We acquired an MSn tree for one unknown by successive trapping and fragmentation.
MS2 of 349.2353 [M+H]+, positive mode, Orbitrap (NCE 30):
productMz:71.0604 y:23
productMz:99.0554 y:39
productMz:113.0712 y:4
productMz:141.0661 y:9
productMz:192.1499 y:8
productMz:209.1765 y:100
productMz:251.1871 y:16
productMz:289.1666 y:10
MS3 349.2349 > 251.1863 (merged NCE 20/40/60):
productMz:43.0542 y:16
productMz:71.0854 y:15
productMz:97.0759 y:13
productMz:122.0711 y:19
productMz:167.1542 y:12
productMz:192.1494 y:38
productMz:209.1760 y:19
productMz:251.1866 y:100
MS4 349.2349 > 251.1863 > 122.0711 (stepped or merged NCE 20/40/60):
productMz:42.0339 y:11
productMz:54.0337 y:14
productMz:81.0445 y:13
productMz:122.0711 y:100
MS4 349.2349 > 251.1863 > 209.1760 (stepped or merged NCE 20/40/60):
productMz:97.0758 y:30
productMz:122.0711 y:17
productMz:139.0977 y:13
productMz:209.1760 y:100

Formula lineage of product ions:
C17H29N6O2+ -(C4H6N2O)-> C13H23N4O+ -(C7H15NO)-> C6H8N3+
C17H29N6O2+ -(C4H6N2O)-> C13H23N4O+ -(C2H2O)-> C11H21N4+
Chemical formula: C17H28N6O2
Structure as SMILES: CCCCCn1nc(C)c(C=NNC(=O)CC2NCCNC2=O)c1C
